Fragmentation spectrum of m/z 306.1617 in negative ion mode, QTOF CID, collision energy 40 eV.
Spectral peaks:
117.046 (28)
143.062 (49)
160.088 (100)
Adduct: [M-H]-
Formula: C19H21N3O
Precursor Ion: C19H20N3O-
Fragments: 160.088 C9H10N3-, 143.062 C9H7N2-, 117.046 C7H5N2-
Smiles: CCC(C(=O)NC(C)c1nc2ccccc2[nH]1)c1ccccc1
